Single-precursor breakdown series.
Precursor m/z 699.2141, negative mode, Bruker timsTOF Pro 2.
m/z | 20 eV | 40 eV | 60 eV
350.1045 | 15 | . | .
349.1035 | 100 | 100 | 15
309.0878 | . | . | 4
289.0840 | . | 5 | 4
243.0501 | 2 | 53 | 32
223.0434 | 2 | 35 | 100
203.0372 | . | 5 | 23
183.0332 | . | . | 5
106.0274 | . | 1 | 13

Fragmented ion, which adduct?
[2M-H]-
Provide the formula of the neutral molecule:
C15H13F3N6O
Annotation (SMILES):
FC(F)(F)C1(c2nc(-c3ncc[nH]3)no2)CCN(c2ccccn2)C1
